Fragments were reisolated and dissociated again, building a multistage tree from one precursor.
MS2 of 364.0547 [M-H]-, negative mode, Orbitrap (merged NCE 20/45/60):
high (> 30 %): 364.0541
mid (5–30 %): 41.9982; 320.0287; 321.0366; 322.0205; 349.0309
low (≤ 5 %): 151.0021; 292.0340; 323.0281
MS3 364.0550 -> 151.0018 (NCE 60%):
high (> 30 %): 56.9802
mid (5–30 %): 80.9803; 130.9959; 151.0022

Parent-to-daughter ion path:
C19H11FN3O2S- -(C11H7N3O2)-> C8H4FS-
Formula	C19H12FN3O2S
Smiles	CC1=NN=C(c2cc3c(F)cccc3s2)c2cc3oc(=O)[nH]c3cc2C1
Name	Afizagabar
